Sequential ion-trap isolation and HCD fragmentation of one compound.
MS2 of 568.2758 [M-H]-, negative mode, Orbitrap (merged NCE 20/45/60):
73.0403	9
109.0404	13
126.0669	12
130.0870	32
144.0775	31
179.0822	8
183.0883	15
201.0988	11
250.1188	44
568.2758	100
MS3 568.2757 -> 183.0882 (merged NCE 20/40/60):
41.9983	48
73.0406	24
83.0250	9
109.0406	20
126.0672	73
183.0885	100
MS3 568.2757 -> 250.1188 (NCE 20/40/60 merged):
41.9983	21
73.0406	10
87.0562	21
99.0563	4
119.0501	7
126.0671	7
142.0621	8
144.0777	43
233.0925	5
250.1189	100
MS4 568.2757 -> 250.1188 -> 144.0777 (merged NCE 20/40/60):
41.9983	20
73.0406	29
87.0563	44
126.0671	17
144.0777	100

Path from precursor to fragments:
C29H38N5O7- -(C22H27NO5)-> C7H11N4O2-
C29H38N5O7- -(C17H22N2O4)-> C12H16N3O3- -(C7H6O)-> C5H10N3O2-
1. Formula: C29H39N5O7
2. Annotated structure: CC(C)CC(NC(=O)C(Cc1ccccc1)NC(=O)CNC(=O)C(C)NC(=O)C(N)Cc1ccc(O)cc1)C(=O)O
3. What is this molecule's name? DADLE
